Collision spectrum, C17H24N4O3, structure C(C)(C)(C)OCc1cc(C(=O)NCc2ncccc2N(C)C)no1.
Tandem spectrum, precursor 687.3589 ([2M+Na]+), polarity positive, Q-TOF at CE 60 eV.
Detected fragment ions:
355.175 100 C17H24N4NaO3+
178.097 32 C9H12N3O+
174.100 6 C8H13N3Na+
135.093 19 C8H11N2+
